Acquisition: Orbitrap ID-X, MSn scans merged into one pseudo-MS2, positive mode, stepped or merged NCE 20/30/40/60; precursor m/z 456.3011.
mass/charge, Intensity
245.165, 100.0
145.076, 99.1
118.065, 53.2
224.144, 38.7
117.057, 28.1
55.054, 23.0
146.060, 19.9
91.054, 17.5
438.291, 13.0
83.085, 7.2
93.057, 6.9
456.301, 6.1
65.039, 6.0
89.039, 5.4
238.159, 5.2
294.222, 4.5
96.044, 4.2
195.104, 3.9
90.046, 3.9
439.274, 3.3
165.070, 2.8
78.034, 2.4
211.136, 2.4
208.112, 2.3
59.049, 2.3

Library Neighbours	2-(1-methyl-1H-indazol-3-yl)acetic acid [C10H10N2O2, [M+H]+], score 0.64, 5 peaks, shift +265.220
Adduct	[M+H]+
Neutral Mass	455.2937
Formula	C30H37N3O
Groups	amide; primary amine; benzene ring; pyridine
Smiles	CCCc1ccc(-c2ccc(N(CC(N)C(C)CC)C(=O)C3CC3c3ccccn3)cc2)cc1
Name	(1R,2R)-2-PCCA
